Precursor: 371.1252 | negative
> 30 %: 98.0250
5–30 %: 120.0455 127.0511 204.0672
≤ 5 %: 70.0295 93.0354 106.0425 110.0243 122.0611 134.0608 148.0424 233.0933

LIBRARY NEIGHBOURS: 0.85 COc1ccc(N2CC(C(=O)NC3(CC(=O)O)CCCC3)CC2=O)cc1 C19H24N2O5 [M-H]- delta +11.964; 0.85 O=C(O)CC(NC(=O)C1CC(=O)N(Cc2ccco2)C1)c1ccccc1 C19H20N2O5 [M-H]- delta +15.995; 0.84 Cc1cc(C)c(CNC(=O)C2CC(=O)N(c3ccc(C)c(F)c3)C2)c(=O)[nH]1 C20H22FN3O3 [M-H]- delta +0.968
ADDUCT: [M-H]-
FORMULA: C19H20N2O6
FRAGMENTS: 204.0672 C11H10NO3-; 120.0455 C7H6NO-; 98.0250 C4H4NO2-
RDBE: 11
SMILES: O=C(O)COc1cccc(CNC(=O)C2CC(=O)N(Cc3ccco3)C2)c1
INSTRUMENT: Bruker timsTOF Pro 2
COLLISION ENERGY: 60 eV
CCS: 185.3
